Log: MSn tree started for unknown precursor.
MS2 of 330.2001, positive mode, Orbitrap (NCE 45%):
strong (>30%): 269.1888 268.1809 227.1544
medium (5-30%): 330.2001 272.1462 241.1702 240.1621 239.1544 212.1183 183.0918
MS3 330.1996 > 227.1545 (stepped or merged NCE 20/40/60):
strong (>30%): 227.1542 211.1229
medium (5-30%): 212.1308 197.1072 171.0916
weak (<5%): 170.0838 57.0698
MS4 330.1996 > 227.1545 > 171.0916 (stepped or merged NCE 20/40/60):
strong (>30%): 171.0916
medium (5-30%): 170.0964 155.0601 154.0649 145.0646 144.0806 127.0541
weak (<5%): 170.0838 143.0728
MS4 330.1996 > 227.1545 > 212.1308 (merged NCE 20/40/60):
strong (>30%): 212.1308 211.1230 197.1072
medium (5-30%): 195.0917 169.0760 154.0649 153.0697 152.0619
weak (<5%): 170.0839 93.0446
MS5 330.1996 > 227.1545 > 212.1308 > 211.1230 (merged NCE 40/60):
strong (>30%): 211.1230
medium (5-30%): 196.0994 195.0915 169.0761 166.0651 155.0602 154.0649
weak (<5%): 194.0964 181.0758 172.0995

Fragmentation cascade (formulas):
C19H28N3S+ -(C4H9NS)-> C15H19N2+ -(C4H8)-> C11H11N2+
C19H28N3S+ -(C4H9NS)-> C15H19N2+ -(CH3)-> C14H16N2+ -(H)-> C14H15N2+
ADDUCT	[M+H]+
FORMULA	C19H27N3S
SMILES	CC(C)(C)c1ccc(C2=NC3(CCNCC3)N=C2SCC)cc1
